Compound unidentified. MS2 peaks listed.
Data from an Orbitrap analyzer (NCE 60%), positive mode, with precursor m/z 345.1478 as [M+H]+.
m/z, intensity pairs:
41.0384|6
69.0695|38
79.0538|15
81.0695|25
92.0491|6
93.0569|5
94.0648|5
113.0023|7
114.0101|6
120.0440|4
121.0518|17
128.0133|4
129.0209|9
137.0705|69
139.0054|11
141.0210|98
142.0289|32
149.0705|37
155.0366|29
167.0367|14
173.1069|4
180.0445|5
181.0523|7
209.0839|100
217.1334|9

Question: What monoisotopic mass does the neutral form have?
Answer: 344.1404
Question: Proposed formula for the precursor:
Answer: C18H22ClN4O+
Question: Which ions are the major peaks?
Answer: 209.0839 C11H14ClN2+, 141.0210 C6H6ClN2+, 137.0705 C7H9N2O+
Question: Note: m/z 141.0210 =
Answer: C6H6ClN2+
Question: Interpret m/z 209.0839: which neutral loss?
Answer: C7H8N2O
Question: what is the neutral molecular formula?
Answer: C18H21ClN4O
Question: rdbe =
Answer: 10
Question: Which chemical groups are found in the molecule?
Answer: aniline nitrogen; pyridine; piperidine; aryl chloride
Question: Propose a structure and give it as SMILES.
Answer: O=c1ccc(C2CC2)nn1CC1CCN(c2ccncc2Cl)CC1
Question: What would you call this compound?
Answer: 2-{[1-(3-chloropyridin-4-yl)piperidin-4-yl]methyl}-6-cyclopropyl-2,3-dihydropyridazin-3-one
